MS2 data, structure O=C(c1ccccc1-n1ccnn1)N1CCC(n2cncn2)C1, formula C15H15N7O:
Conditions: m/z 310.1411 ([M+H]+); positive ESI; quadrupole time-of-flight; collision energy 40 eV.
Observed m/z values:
116.0501[1.000] C8H6N+,144.0451[0.546] C9H6NO+,146.0608[0.121] C9H8NO+,89.0393[0.099] C7H5+,213.1031[0.056],186.0674[0.050] C10H8N3O+
CCS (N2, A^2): 161.1
